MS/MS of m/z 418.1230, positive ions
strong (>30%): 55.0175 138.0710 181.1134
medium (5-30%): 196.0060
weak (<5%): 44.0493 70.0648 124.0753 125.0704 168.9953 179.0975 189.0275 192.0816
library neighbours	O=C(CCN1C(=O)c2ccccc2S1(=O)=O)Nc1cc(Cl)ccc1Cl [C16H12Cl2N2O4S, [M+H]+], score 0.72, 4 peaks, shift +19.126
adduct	[M+H]+
formula	C20H20FN3O4S
fragments	196.0060 C8H6NO3S+; 181.1134 C10H14FN2+; 179.0975 C10H12FN2+; 138.0710 C8H9FN+; 55.0175 C3H3O+
groups	amide, lactam, aniline nitrogen, sulfonamide, benzene ring, piperazine, aryl fluoride
smiles	O=C(CCN1C(=O)c2ccccc2S1(=O)=O)N1CCN(c2ccccc2F)CC1
instrument	Orbitrap ID-X
collision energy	NCE 60
